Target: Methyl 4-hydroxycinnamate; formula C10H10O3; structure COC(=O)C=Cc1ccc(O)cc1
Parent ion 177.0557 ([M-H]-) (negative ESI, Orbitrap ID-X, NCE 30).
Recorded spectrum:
mz 117.0342 abund 0.44; mz 118.0421 abund 0.59; mz 121.0292 abund 0.26; mz 123.0446 abund 0.07; mz 133.0292 abund 0.08; mz 145.0291 abund 1.00; mz 162.0322 abund 0.10; mz 177.0554 abund 0.61
